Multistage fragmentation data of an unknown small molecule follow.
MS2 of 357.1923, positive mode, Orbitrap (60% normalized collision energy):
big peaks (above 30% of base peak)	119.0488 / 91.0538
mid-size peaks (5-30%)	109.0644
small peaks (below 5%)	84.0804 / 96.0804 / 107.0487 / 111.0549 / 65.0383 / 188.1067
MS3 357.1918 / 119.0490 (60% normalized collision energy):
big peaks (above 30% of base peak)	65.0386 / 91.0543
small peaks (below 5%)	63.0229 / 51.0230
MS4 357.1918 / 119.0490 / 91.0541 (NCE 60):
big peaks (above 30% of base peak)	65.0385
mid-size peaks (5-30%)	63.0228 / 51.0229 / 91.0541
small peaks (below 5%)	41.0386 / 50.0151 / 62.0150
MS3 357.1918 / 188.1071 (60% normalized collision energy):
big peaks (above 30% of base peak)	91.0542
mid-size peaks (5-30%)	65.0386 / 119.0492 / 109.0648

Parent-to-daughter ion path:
C19H25N4O3+, minus C11H18N4O2 gives C8H7O+, minus CO gives C7H7+
C19H25N4O3+, minus C7H11N3O2 gives C12H14NO+
ADDUCT: [M+H]+
FORMULA: C19H24N4O3
SMILES: Cc1cc(NC(=O)CN2CCC(NC(=O)c3ccccc3C)CC2)no1
